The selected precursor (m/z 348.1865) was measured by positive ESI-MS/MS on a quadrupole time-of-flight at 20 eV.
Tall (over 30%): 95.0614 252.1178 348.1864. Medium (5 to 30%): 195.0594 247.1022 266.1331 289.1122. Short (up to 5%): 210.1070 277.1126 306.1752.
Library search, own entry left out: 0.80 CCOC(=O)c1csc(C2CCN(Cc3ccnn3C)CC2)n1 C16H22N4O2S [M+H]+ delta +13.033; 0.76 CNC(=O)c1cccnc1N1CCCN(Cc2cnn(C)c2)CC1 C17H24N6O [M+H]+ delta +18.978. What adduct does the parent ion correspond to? [M+H]+. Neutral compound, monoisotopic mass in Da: 347.1780. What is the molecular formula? C17H25N5OS. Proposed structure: CC(=O)N(c1nc(CN(Cc2cnn(C)c2)C(C)C)cs1)C1CC1.
